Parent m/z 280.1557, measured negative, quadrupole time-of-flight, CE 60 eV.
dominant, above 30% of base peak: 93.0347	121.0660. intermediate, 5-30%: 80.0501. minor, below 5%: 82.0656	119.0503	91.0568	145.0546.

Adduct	[M-H]-
Formula	C15H23NO4
Smiles	COCC1(C(=O)O)CCCN1C(=O)C=C1CCCCC1
